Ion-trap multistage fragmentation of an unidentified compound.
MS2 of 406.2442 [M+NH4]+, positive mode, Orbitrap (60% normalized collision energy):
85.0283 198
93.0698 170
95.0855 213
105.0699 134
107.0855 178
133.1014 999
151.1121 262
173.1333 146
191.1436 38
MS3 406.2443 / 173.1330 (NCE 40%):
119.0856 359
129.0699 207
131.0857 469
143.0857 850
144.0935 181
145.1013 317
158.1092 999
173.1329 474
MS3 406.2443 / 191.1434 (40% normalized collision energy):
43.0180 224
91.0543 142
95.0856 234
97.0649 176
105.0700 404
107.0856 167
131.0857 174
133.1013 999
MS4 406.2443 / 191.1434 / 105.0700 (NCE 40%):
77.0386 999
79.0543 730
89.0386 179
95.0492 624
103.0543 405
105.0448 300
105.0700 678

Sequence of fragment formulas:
C19H36NO8+, minus C6H19NO8 gives C13H17+
C19H36NO8+, minus C6H17NO7 gives C13H19O+, minus C5H10O gives C8H9+
1. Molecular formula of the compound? C19H32O8
2. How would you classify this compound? Lipids and lipid-like molecules > Prenol lipids > Terpene glycosides
3. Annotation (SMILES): C1(O)C(OC2C(C)=C(CCC(C)=O)C(C)(C)CC2O)OC(CO)C(O)C1O
